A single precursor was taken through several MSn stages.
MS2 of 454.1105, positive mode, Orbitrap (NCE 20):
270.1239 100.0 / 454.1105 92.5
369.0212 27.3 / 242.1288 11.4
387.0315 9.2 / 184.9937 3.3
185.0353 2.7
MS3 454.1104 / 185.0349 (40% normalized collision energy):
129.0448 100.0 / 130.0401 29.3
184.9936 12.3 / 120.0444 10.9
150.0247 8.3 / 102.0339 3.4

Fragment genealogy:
C22H21ClN5O2S+, minus C12H16ClN3S gives C10H5N2O2+
How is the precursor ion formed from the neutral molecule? [M+H]+
Which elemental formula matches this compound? C22H20ClN5O2S
What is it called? N~1~-(6-CHLORO-1,3-BENZOTHIAZOL-2-YL)-2-[3-(PIPERIDINOCARBONYL)-1H-INDAZOL-1-YL]ACETAMIDE
Structure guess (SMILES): O=C(Cn1nc(C(=O)N2CCCCC2)c2ccccc21)Nc1nc2ccc(Cl)cc2s1
